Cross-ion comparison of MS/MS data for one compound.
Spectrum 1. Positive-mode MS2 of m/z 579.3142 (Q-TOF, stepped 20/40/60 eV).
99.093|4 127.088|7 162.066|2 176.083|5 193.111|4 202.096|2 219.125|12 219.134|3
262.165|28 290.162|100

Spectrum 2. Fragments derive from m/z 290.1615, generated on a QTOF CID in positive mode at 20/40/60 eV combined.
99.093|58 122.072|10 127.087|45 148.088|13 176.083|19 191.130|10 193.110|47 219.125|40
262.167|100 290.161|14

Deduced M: 289.1535 from 579.3142 as [2M+H]+; 289.1542 from 290.1615 as [M+H]+.
FORMULA: C14H19N5O2
FRAGMENTS: from the [2M+H]+ precursor, 290.162 C14H20N5O2+; 262.165 C13H20N5O+; 219.125 C11H15N4O+; 176.083 C9H10N3O+; 127.088 C6H11N2O+
NAME: 4-{[3-(1,5-dimethyl-1H-pyrazol-4-yl)-1,2-oxazol-5-yl]methyl}-3-methylpiperazin-2-one
SMILES: Cc1c(-c2cc(CN3CCNC(=O)C3C)on2)cnn1C
